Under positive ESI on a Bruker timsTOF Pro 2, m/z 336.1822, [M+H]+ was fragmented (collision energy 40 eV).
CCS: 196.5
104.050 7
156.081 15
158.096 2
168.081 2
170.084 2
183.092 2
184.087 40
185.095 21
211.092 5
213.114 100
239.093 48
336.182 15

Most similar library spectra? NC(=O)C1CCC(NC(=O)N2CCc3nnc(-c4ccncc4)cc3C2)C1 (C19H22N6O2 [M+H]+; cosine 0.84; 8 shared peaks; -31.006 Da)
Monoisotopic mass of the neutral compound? 335.1746
What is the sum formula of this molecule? C19H21N5O
Which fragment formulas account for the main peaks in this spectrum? 239.093 C13H11N4O+, 213.114 C12H13N4+, 184.087 C11H10N3+, 104.050 C7H6N+
Structure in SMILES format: O=C(NC1CC=CCC1)N1CCc2nnc(-c3ccncc3)cc2C1
Proposed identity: N-(cyclohex-3-en-1-yl)-3-(pyridin-4-yl)-5H,6H,7H,8H-pyrido[4,3-c]pyridazine-6-carboxamide
